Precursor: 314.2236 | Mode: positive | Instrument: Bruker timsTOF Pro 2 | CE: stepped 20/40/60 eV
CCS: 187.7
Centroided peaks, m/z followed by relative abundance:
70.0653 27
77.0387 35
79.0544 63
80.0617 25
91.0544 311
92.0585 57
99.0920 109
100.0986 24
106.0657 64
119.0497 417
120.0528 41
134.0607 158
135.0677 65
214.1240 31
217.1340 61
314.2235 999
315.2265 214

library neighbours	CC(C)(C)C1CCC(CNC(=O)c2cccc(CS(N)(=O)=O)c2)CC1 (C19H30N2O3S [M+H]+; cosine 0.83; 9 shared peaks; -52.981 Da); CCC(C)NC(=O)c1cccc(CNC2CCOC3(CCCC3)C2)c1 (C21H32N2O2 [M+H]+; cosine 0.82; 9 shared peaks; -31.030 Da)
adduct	[M+H]+
candidate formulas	C19H27N3O (+2.9 ppm), C9H25F2N9O (+4.2 ppm), C13H29F2N3O3 (-4.4 ppm), C14H27F4N3 (+7.1 ppm); 11 CHNOPSFCl formulas within 10 ppm
formula	C19H27N3O
groups	amide; tertiary amine; benzene ring; piperazine
name	N-(cyclohex-3-en-1-yl)-3-[(4-methylpiperazin-1-yl)methyl]benzamide
smiles	CN1CCN(Cc2cccc(C(=O)NC3CC=CCC3)c2)CC1
